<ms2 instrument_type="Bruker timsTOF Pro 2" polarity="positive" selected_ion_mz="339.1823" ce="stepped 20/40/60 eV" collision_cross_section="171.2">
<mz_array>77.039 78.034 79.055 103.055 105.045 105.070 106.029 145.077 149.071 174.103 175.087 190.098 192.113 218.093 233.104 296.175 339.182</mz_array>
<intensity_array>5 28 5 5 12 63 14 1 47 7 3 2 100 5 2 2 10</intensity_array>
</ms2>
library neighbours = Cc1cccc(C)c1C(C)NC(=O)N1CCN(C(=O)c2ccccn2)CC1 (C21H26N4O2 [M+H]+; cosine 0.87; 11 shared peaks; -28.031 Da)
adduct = [M+H]+
formula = C19H22N4O2
name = N-[(2-methylphenyl)methyl]-4-(pyridine-2-carbonyl)piperazine-1-carboxamide
smiles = Cc1ccccc1CNC(=O)N1CCN(C(=O)c2ccccn2)CC1
